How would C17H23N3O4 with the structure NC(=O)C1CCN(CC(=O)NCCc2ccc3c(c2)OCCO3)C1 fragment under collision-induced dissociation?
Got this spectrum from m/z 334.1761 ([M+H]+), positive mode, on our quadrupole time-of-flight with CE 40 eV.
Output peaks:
strong (>30%): 98.060 127.087
medium (5-30%): 70.065 110.060
weak (<5%): 82.065 163.075
Ion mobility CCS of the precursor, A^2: 180.1
